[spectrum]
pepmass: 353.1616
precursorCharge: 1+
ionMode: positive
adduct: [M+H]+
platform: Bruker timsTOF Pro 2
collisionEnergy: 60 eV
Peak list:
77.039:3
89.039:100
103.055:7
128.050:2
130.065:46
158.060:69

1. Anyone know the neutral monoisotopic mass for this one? 352.1535
2. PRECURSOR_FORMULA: C19H21N4O3+
3. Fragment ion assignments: 158.060 C10H8NO+; 130.065 C9H8N+
4. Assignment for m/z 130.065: C9H8N+
5. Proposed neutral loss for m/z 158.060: C9H13N3O2
6. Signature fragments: 77.039 = phenyl
7. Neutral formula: C19H20N4O3
8. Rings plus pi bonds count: 12
9. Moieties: amide; benzene ring; indole; pyrrolidine
10. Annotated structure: Cc1nnc(C23COCC2CN(C(=O)c2cc4ccccc4n2C)C3)o1
11. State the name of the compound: 2-[(3aS,6aS)-3a-(5-methyl-1,3,4-oxadiazol-2-yl)-hexahydro-1H-furo[3,4-c]pyrrole-5-carbonyl]-1-methyl-1H-indole
